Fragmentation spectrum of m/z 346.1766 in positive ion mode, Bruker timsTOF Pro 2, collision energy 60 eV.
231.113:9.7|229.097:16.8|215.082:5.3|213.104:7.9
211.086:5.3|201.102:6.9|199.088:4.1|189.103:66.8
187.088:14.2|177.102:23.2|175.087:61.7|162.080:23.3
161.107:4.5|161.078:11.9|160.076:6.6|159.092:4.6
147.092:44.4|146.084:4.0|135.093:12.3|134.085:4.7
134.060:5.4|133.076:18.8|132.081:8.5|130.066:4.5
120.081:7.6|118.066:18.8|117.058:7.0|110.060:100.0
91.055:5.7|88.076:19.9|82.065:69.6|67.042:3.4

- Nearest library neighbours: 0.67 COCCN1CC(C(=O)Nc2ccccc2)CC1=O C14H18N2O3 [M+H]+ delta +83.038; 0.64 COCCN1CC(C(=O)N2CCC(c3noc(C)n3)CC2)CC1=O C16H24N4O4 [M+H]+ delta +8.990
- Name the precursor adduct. [M+H]+
- What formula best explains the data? C18H23N3O4
- Major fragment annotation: 189.103 C11H13N2O+; 177.102 C10H13N2O+; 175.087 C10H11N2O+; 162.080 C9H10N2O+; 147.092 C9H11N2+; 110.060 C6H8NO+; 88.076 C4H10NO+; 82.065 C5H8N+
- Known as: 1-(2-methoxyethyl)-N-(1-methyl-2-oxo-1,2,3,4-tetrahydroquinolin-6-yl)-5-oxopyrrolidine-3-carboxamide
- Elucidated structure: C1Cc2cc(NC(=O)C3CC(=O)N(CCOC)C3)ccc2N(C)C1=O
